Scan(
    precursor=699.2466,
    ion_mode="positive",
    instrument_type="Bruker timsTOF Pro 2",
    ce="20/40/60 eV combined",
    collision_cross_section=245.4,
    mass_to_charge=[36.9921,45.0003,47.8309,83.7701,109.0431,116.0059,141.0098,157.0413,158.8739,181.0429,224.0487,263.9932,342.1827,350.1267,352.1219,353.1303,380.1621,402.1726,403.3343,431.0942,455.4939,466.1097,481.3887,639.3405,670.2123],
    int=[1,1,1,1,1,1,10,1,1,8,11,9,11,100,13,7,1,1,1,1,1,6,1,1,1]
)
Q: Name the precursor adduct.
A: [2M+H]+
Q: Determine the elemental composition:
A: C17H20ClN3O3
Q: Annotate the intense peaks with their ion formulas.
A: 350.1267 C17H21ClN3O3+, 181.0429 C10H10ClO+, 141.0098 C7H6ClO+
Q: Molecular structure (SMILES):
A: CCc1onc(C)c1NC(=O)N1CCC(Oc2ccccc2Cl)C1
Q: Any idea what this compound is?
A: 3-(2-chlorophenoxy)-N-(5-ethyl-3-methyl-1,2-oxazol-4-yl)pyrrolidine-1-carboxamide
